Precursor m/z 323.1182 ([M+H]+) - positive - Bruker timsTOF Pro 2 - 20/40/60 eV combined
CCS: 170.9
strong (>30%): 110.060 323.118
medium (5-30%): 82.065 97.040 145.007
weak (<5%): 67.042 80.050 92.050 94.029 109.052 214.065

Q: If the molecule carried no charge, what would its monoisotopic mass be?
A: 322.1100
Q: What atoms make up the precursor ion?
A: C14H19N4O3S+
Q: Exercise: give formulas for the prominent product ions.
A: 145.007 C4H5N2O2S+, 110.060 C6H8NO+, 82.065 C5H8N+
Q: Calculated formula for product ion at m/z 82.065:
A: C5H8N+
Q: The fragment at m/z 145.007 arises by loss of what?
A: C10H14N2O
Q: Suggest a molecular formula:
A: C14H18N4O3S
Q: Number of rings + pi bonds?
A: 8
Q: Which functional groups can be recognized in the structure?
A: sulfonamide, pyridine, pyrrolidine, pyrazole
Q: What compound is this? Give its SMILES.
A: O(c1ccc(C)nc1)C1CCN(S(=O)(=O)c2ccnn2C)C1
